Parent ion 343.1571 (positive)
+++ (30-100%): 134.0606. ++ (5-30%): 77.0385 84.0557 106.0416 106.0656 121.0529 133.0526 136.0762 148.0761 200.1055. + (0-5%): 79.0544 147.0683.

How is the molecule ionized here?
[M+H]+
Proposed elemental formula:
C18H19FN4O2
Exercise: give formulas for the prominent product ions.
148.0761 C9H10NO+, 134.0606 C8H8NO+, 84.0557 C3H6N3+
2D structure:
COc1ccc(COc2cccc(F)c2)cc1NCc1ncnn1C
Instrument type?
Bruker timsTOF Pro 2
Collision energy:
60 eV
Collision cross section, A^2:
173.7
